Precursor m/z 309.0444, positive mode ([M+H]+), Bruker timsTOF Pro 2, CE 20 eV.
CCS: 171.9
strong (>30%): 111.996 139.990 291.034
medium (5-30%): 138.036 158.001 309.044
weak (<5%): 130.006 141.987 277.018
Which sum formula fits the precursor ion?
C14H11ClFN2O3+
Give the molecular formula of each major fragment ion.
291.034 C14H9ClFN2O2+; 138.036 C7H5FNO+
Which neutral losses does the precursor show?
H2O (water) to 291.034
Identify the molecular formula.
C14H10ClFN2O3
How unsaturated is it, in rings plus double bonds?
10
Functional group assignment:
ester, amide, methoxy, benzene ring, pyridine, aryl fluoride, aryl chloride
Deduced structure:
COC(=O)c1ccc(NC(=O)c2ccc(Cl)cn2)c(F)c1
